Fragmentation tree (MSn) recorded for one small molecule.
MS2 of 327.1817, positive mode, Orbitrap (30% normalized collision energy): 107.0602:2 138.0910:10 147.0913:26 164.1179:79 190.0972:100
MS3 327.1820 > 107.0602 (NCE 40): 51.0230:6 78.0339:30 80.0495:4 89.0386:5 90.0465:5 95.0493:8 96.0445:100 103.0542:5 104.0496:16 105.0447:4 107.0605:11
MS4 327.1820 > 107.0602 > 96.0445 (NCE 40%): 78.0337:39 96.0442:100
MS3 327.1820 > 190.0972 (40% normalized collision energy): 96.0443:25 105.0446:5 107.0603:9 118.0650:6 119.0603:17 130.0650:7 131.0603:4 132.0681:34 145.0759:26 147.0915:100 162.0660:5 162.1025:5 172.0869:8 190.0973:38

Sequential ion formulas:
C18H23N4O2+ -(C12H16N2O2)-> C6H7N2+
C18H23N4O2+ -(C8H11NO)-> C10H12N3O+
What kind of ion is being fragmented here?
[M+H]+
Provide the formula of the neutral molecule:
C18H22N4O2
What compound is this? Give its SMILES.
CCOc1cccc(NC(=O)NC2CCN(c3ccccn3)C2)c1
